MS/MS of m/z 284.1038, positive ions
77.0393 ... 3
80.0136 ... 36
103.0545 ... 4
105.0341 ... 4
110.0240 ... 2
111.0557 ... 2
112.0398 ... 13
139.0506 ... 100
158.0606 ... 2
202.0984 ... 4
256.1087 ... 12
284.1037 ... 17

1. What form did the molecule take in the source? [M+H]+
2. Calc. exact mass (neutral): 283.0957
3. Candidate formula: C15H13N3O3
4. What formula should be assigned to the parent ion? C15H14N3O3+
5. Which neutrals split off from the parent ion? CO (carbon monoxide) to 256.1087
6. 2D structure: c1ccccc1-c1cc(Cn2nc(OC)ccc2=O)no1
7. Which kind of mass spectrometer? Bruker timsTOF Pro 2
8. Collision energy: 20/40/60 eV combined
9. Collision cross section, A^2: 162.2
